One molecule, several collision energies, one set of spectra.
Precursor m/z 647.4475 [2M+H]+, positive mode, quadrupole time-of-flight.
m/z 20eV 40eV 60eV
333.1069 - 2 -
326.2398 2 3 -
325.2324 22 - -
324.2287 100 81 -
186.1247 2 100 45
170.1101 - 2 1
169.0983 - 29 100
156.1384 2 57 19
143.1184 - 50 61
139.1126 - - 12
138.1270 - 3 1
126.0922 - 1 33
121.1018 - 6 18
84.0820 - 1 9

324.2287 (C17H30N3O3+) rules the low-energy spectrum, and 169.0983 (C8H13N2O2+) rules the high-energy one.
FRAGMENTS	324.2287 C17H30N3O3+, 186.1247 C8H16N3O2+, 169.0983 C8H13N2O2+, 156.1384 C9H18NO+, 143.1184 C7H15N2O+, 139.1126 C9H15O+, 126.0922 C7H12NO+, 121.1018 C9H13+
FORMULA	C17H29N3O3
SMILES	CC(=O)N1CCC(NC(=O)NC2(CO)CC3CCC2CC3)CC1
NAME	3-(1-acetylpiperidin-4-yl)-1-[2-(hydroxymethyl)bicyclo[2.2.2]octan-2-yl]urea
